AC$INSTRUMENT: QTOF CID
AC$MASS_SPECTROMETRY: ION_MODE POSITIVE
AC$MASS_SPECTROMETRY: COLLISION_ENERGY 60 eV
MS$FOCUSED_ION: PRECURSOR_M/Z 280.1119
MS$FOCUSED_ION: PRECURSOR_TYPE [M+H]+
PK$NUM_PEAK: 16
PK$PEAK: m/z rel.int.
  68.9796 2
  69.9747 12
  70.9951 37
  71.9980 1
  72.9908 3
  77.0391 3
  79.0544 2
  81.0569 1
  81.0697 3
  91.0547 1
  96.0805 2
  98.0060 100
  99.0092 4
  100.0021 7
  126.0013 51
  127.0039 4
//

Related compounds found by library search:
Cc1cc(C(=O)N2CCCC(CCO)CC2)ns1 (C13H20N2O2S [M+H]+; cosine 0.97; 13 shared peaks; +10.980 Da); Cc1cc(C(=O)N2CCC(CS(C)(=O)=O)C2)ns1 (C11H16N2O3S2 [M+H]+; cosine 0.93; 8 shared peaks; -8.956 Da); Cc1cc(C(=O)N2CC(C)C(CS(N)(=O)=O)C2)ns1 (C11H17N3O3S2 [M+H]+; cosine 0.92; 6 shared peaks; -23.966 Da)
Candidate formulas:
C13H14F5N (-0.1 ppm), C13H17N3O2S (+1.7 ppm), C18H14FNO (-4.7 ppm), C8H18ClN7S (+4.8 ppm), C9H17N3O7 (-7.3 ppm); 24 CHNOPSFCl formulas within 10 ppm
Assigned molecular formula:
C13H17N3O2S
Q: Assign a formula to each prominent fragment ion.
126.0013 C5H4NOS+; 98.0060 C4H4NS+
Give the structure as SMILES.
Cc1cc(C(=O)N2CCC3NC(=O)CCC3C2)ns1
Proposed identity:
6-(5-methyl-1,2-thiazole-3-carbonyl)-decahydro-1,6-naphthyridin-2-one
